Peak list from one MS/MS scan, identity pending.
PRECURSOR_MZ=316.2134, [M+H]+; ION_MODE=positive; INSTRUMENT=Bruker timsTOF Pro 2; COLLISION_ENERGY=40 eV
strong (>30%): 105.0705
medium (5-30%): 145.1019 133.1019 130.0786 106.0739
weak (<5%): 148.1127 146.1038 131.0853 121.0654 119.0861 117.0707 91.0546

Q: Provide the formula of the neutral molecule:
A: C17H25N5O
Q: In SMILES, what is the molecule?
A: Cc1ccccc1CC(C)NC(=O)Cn1nnnc1C(C)(C)C
Q: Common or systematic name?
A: 2-(5-tert-butyl-1H-1,2,3,4-tetrazol-1-yl)-N-[1-(2-methylphenyl)propan-2-yl]acetamide
